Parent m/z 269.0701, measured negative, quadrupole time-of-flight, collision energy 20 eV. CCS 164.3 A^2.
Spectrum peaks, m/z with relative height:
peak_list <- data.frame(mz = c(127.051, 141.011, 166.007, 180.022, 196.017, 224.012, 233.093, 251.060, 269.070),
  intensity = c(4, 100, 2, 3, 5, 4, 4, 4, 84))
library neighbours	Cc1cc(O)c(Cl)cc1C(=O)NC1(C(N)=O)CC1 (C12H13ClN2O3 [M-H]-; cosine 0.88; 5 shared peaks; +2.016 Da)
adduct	[M-H]-
neutral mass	270.0771
formula	C12H15ClN2O3
name	2-[(5-chloro-4-hydroxy-2-methylphenyl)formamido]-N-ethylacetamide
smiles	CCNC(=O)CNC(=O)c1cc(Cl)c(O)cc1C
